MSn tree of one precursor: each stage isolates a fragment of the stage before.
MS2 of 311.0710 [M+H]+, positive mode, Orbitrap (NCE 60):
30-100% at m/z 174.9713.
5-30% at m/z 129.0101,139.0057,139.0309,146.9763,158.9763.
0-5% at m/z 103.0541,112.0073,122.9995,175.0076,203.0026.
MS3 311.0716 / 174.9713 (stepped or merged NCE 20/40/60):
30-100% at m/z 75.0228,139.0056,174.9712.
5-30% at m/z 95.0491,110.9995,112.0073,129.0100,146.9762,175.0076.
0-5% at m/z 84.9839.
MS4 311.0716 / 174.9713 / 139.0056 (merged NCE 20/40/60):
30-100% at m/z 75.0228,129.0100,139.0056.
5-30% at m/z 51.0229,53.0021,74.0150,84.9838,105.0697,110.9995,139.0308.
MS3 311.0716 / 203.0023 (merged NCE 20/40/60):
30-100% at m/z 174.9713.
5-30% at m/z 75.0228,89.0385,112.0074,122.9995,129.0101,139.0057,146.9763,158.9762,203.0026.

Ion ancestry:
C15H17Cl2N2O+, minus C8H12N2 gives C7H5Cl2O+
C15H17Cl2N2O+, minus C6H8N2 gives C9H9Cl2O+
Provide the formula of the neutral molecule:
C15H16Cl2N2O
Compound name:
N-(3,5-dichloro-2-ethoxybenzyl)-N-(3-pyridinylmethyl)amine
Molecular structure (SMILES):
CCOc1c(Cl)cc(Cl)cc1CNCc1cccnc1
